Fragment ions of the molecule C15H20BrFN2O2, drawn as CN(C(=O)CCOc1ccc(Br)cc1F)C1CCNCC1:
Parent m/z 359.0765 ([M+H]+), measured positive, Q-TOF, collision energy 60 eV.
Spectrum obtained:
[74.017, 5]
[84.081, 100]
[96.037, 33]
[124.033, 3]
[138.049, 8]
[171.933, 2]
[172.942, 2]
Ion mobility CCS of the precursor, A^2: 174.7
